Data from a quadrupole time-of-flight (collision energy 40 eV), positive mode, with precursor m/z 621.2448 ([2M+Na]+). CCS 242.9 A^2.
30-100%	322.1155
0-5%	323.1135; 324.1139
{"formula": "C16H17N3O3"}
